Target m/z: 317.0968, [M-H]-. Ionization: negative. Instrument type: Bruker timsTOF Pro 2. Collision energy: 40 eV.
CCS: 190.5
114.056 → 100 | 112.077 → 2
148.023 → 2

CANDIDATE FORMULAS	C16H18N2O3S (+0.8 ppm), C14H20FO5P (+2.6 ppm), C13H25ClF2S2 (-4.2 ppm), C10H20F2N2O5S (-6.4 ppm), C12H24ClFO4S (-8.5 ppm); 65 CHNOPSFCl formulas within 10 ppm
FORMULA	C16H18N2O3S
FRAGMENTS	114.056 C5H8NO2-
RDBE	9
SMILES	O=C(O)C1CCCN1C(=O)CCCc1nc2ccccc2s1
NAME	(2R)-1-[4-(1,3-benzothiazol-2-yl)butanoyl]pyrrolidine-2-carboxylic acid
